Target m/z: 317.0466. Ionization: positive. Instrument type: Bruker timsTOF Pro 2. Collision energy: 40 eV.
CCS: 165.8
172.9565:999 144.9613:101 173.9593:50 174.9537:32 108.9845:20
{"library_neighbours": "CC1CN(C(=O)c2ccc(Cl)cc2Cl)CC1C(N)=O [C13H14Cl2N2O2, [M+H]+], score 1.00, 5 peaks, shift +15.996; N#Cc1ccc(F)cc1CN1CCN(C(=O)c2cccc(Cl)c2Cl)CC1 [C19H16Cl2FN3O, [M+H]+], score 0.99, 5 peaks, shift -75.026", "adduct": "[M+H]+", "formula": "C13H14Cl2N2O3", "smiles": "C(=O)(c1ccc(Cl)cc1Cl)N1CCCC(O)(C(N)=O)C1"}
